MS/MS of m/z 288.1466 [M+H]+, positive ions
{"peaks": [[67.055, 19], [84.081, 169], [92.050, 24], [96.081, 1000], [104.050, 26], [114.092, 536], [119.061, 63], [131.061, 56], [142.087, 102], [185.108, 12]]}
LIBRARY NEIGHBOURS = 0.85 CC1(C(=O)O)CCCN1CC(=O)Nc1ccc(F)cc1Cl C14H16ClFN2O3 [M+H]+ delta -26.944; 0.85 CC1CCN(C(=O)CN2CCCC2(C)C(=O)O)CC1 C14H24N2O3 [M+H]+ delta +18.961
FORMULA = C14H17N5O2
FRAGMENTS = 114.092 C6H12NO+; 96.081 C6H10N+; 84.081 C5H10N+
RDBE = 9
SMILES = O=C(O)C1(NCc2nnnn2-c2ccccc2)CCCC1
INSTRUMENT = Bruker timsTOF Pro 2
COLLISION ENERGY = 40 eV
CCS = 166.5
